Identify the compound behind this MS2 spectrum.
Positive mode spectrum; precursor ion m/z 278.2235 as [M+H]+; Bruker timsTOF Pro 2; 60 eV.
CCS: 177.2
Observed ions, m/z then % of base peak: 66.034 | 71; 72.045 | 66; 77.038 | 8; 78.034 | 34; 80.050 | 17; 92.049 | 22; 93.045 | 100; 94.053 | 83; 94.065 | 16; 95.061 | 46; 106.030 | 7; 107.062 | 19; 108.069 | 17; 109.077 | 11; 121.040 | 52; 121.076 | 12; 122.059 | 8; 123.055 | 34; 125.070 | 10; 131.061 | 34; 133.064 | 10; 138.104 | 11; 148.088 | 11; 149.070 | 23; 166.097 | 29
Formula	C16H27N3O
Smiles	CCC(CC)(CC)CNc1cc(C(=O)N(C)C)ccn1
